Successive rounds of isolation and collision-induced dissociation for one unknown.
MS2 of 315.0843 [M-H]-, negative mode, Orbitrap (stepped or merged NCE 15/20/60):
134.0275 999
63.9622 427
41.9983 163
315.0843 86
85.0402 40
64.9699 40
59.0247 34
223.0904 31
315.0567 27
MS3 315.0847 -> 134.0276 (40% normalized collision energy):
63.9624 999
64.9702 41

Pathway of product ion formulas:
C13H19N2O3S2- -(C9H11NOS)-> C4H8NO2S-
Which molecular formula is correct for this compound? C13H20N2O3S2
Any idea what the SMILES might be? Cc1ccc(CC(C)NC(=O)N2CCS(=O)(=O)CC2)s1
